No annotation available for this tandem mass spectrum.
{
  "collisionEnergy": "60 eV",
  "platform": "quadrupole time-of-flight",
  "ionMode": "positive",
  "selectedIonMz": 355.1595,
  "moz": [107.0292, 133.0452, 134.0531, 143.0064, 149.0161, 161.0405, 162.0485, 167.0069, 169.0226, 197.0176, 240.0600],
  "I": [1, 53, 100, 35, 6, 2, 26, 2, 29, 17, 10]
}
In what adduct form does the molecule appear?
[M+H]+
Formula:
C18H24ClFN2O2
Please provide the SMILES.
CC1(C)COCCN1CCNC(=O)C1CC1c1c(F)cccc1Cl
Name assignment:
rac-(1R,2R)-2-(2-chloro-6-fluorophenyl)-N-[2-(3,3-dimethylmorpholin-4-yl)ethyl]cyclopropane-1-carboxamide
